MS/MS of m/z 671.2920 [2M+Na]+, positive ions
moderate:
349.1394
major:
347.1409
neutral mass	324.1508
formula	C16H24N2O3S
precursor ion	C32H48N4NaO6S2+
instrument	Bruker timsTOF Pro 2
collision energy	20 eV
ccs	251.8
